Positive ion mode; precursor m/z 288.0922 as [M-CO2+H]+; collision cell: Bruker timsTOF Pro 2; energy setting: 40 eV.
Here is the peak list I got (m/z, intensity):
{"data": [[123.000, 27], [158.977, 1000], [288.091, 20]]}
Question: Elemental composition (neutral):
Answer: C15H19Cl2NO3
Question: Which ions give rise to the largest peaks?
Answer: 158.977 C7H5Cl2+
Question: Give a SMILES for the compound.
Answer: C(=O)(O)C(c1cccc(Cl)c1Cl)N1CCC(O)(CC)CC1
Question: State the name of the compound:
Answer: 2-(2,3-dichlorophenyl)-2-(4-ethyl-4-hydroxypiperidin-1-yl)acetic acid
